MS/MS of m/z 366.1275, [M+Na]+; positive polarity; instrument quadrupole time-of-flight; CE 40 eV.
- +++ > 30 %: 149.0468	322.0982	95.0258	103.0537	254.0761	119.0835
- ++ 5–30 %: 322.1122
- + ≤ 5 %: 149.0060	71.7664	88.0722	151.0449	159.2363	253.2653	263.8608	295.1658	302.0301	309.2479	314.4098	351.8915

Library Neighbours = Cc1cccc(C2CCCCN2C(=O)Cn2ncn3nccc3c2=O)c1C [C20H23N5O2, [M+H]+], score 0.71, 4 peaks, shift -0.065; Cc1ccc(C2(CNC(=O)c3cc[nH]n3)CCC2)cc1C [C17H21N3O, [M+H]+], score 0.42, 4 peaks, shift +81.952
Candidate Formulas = C15H17N7O3 (-2.9 ppm), C17H20F3NO3 (-3.6 ppm), C26H17N (+6.4 ppm), C18H18F5N (+6.8 ppm), C16H15F2N7 (+7.5 ppm); 56 CHNOPSFCl formulas within 10 ppm
Formula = C17H20F3NO3
Fragments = 322.0982 C15H16F3NNaO2+, 149.0468 C8H7NO2+, 103.0537 C8H7+
Groups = amide; alcohol; benzene ring; trifluoromethyl
Name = N-{[1-(1-hydroxycyclobutyl)cyclopropyl]methyl}-3-(2,2,2-trifluoroethoxy)benzamide
Smiles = O=C(NCC1(C2(O)CCC2)CC1)c1cccc(OCC(F)(F)F)c1
